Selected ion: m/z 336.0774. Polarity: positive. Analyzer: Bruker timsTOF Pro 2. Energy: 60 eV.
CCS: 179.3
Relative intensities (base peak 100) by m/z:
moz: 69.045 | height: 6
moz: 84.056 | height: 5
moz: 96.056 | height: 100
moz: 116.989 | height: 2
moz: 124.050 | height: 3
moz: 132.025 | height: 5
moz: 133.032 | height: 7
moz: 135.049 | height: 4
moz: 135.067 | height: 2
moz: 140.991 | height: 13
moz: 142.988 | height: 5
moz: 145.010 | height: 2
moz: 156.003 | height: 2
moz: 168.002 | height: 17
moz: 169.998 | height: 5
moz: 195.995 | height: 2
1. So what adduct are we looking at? [M+H]+
2. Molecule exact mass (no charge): 335.0698
3. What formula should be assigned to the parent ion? C13H12ClFN7O+
4. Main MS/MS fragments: 96.056 C4H6N3+; 84.056 C3H6N3+
5. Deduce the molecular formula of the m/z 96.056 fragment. C4H6N3+
6. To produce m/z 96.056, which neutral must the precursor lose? C9H6ClFN4O
7. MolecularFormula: C13H11ClFN7O
8. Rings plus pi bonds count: 11
9. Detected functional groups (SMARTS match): amide, benzene ring, aryl fluoride, aryl chloride
10. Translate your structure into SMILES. Cn1ncnc1CNC(=O)c1cn(-c2cccc(Cl)c2F)nn1
